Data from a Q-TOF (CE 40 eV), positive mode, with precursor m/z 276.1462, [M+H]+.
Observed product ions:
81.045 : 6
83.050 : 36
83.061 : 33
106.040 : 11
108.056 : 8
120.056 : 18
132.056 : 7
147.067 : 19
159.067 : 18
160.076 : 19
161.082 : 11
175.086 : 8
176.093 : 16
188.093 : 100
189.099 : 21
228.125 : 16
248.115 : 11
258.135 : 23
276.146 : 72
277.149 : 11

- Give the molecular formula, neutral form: C13H17N5O2
- Structure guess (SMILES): Cc1nccn1-c1cncc(NCC2(O)CCOC2)n1
